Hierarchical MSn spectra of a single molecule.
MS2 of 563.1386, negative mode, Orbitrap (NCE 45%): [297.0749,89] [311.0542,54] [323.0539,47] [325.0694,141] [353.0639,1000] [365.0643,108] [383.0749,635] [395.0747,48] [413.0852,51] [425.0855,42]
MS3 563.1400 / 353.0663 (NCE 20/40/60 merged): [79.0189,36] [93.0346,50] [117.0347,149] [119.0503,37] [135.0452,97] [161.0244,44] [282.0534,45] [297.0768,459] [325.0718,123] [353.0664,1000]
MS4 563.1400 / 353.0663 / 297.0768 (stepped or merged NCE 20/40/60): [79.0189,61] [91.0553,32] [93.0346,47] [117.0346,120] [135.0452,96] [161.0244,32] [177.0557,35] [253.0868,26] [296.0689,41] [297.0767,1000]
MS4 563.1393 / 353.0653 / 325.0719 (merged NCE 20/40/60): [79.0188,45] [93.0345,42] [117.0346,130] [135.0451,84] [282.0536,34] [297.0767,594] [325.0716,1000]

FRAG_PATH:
C26H27O14-, minus C7H14O7 gives C19H13O7-, minus C2O2 gives C17H13O5-
C26H27O14-, minus C7H14O7 gives C19H13O7-, minus CO gives C18H13O6-
Adduct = [M-H]-
Formula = C26H28O14
Class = Flavonoids / Flavonoid glycosides
Np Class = Shikimates and Phenylpropanoids / Flavonoids
Name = Schaftoside
Smiles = C1(O)C(c2c(O)c(C3OCC(O)C(O)C3O)c3oc(-c4ccc(O)cc4)cc(=O)c3c2O)OC(CO)C(O)C1O
Reported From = Passiflora incarnata, Vitex polygama, Vitex lucens and 40 more
